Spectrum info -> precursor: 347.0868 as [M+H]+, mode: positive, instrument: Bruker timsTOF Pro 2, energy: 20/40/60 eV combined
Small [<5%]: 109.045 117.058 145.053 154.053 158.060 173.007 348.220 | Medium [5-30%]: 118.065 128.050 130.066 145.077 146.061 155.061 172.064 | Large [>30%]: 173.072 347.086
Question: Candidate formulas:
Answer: C13H18ClF3O5 (+0.1 ppm), C15H9F3N6O (+1.5 ppm), C8H17F2N6O3PS (+1.9 ppm), C17H15FN2O3S (+2.3 ppm), C13H21ClF2O4S (-6.3 ppm); 112 CHNOPSFCl formulas within 10 ppm
Question: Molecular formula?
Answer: C17H15FN2O3S
Question: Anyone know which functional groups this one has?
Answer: sulfonamide, benzene ring, pyridine, aryl fluoride
Question: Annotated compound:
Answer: 2-fluoro-5-methyl-N-[(2-oxo-1,2-dihydroquinolin-4-yl)methyl]benzene-1-sulfonamide
Question: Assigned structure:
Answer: Cc1ccc(F)c(S(=O)(=O)NCc2cc(=O)[nH]c3ccccc23)c1
